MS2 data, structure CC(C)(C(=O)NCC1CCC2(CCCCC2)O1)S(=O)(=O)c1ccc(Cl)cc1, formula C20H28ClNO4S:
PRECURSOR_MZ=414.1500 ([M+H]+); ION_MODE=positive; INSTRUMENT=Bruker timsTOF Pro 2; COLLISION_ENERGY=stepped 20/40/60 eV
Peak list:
ms2:
  414.151: 77  # C20H29ClNO4S+
  396.140: 73  # C20H27ClNO3S+
  262.031: 21  # C10H13ClNO3S+
  221.178: 11  # C14H23NO+
  158.967: 100  # C6H4ClOS+
  135.117: 73  # C10H15+
  134.110: 11  # C10H14+
  130.972: 12  # C5H4ClS+
  107.086: 16  # C8H11+
  93.071: 26  # C7H9+
  91.055: 11  # C7H7+
  79.055: 14  # C6H7+
